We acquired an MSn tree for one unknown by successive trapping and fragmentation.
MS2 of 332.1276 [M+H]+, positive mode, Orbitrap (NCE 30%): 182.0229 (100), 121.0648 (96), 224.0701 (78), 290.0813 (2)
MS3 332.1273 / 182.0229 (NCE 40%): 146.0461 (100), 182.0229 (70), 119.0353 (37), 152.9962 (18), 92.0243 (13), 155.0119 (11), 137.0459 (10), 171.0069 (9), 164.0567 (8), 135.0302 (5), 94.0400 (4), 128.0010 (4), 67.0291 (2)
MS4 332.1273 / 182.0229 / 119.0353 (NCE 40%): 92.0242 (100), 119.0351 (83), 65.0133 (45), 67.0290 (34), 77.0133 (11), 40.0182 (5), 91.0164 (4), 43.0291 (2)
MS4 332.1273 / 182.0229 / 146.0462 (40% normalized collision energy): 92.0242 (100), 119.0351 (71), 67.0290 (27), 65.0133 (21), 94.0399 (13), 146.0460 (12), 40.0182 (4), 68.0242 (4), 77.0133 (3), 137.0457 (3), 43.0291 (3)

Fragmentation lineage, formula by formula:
C16H19ClN5O+, minus C10H14O gives C6H5ClN5+, minus CH2ClN gives C5H3N4+
C16H19ClN5O+, minus C10H14O gives C6H5ClN5+, minus ClH gives C6H4N5+
1. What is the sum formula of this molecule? C16H18ClN5O
2. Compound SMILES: COc1ccc(CNc2nc(Cl)nc3c2ncn3C(C)C)cc1
